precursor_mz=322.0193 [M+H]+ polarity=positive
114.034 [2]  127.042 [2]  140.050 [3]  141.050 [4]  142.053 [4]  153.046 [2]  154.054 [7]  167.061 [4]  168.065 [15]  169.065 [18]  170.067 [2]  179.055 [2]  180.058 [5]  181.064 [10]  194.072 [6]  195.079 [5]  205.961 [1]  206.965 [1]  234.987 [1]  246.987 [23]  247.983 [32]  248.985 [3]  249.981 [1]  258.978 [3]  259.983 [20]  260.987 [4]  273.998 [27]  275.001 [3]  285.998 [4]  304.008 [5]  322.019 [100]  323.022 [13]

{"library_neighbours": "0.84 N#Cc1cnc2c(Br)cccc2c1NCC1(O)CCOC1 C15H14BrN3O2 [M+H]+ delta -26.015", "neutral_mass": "321.0113", "formula": "C13H12BrN3O2", "fragments": "273.998 C12H9BrN3+; 247.983 C10H7BrN3+; 246.987 C11H8BrN2+", "rdbe": "9", "smiles": "N#Cc1cnc2c(Br)cccc2c1NCC(O)CO", "instrument": "Bruker timsTOF Pro 2", "collision_energy": "20/40/60 eV combined", "ccs": "163.4"}
